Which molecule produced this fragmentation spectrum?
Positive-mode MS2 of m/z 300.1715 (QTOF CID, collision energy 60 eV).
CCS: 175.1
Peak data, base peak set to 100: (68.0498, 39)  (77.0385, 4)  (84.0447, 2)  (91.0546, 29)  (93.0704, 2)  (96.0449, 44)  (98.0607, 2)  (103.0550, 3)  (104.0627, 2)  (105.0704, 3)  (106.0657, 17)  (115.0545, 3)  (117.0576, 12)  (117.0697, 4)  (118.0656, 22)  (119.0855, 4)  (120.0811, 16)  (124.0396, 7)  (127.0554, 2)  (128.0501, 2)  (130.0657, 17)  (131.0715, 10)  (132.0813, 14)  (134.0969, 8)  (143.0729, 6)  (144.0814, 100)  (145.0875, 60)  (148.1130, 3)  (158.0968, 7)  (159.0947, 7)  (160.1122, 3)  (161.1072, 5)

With [M+H]+ as the ion type, we get M = 300.1715 - 1.0073 = 299.1642.
21 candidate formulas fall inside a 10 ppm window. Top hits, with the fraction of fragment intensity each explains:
C10H21N9S +0.5 ppm, 70%
C14H22FN3O3 -1.0 ppm, 56%
C17H21N3O2 +2.8 ppm, 83%
C10H18FN9O +8.0 ppm, 81%
C12H19F2N7 -9.3 ppm, 70%
Formula C17H21N3O2 matches the most product ion signal (+2.8 ppm, 9 rings plus double bonds).
Taking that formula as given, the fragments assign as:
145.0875 C10H11N+, loss of C7H11N2O2
144.0814 C10H10N+, loss of C7H12N2O2
96.0449 C5H6NO+, loss of C12H16N2O
91.0546 C7H7+, loss of C10H15N3O2; benzyl/tropylium
68.0498 C4H6N+, loss of C13H16N2O2
Fragment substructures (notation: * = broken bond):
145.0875 *c1ccccc1N(C)CC(*)C
144.0814 *c1ccccc1N(C)CC(*)C
96.0449 *c1oc(C)nc1C
91.0546 *Cc1ccccc1*
Here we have 4-(2,4-dimethyl-1,3-oxazole-5-carbonyl)-1,3-dimethyl-2,3,4,5-tetrahydro-1H-1,4-benzodiazepine, C17H21N3O2, whose SMILES is n1c(C)oc(C(=O)N2Cc3ccccc3N(C)CC2C)c1C.
